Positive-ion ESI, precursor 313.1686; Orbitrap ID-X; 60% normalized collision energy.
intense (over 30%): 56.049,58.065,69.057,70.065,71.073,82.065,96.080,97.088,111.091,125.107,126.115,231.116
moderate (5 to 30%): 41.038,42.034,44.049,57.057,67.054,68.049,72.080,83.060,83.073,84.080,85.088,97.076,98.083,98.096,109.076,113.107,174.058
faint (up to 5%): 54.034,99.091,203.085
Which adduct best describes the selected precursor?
[M+H]+
Q: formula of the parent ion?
C14H25N4O2S+
Top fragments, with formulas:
126.115 C7H14N2+; 125.107 C7H13N2+; 70.065 C4H8N+
Empirical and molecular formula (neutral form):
C14H24N4O2S
Substructures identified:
tertiary amine; sulfonamide; pyrazole
Best-matching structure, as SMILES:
Cc1cnn(CCN2CCCN(S(=O)(=O)C3CC3)CC2)c1
